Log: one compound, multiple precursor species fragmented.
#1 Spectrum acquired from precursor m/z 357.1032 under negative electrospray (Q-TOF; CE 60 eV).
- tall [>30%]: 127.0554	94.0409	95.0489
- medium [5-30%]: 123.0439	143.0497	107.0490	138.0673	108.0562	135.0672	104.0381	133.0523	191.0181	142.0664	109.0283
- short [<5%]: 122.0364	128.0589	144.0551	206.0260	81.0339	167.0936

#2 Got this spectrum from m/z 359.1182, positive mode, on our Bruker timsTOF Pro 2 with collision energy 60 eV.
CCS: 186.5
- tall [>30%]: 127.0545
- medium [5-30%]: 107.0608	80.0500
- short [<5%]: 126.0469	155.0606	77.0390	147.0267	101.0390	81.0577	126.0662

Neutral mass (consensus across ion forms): 358.1105 from 357.1032 as [M-H]-; 358.1109 from 359.1182 as [M+H]+
Neutral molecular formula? C17H18N4O3S. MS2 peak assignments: from the [M+H]+ precursor, 127.0545 C10H7+; 126.0469 C10H6+; 107.0608 C6H7N2+; 80.0500 C5H6N+. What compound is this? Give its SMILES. COC1CN(S(=O)(=O)c2ccc3ccccc3c2)CC1c1c[nH]nn1.
